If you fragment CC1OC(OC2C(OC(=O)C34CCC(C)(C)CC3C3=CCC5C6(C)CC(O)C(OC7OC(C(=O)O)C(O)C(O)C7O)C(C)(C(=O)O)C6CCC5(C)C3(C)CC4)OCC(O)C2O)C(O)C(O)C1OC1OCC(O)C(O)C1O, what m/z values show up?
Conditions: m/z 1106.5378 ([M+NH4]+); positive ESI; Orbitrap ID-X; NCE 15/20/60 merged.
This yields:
INTENSE: 97.028 111.044 115.039 225.076 243.087 279.108 457.332. MODERATE: 69.033 83.049 85.028 129.054 503.336.
